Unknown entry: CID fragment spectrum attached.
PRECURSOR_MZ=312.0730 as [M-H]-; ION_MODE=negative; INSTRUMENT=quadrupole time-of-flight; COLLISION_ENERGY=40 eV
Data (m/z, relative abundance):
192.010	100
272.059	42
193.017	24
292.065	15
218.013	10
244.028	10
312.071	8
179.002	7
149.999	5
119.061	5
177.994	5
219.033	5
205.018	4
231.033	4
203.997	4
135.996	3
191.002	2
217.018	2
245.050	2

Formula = C14H14ClF2N3O
Smiles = O=c1[nH]c(CN2CCCC2C(F)F)nc2ccc(Cl)cc12
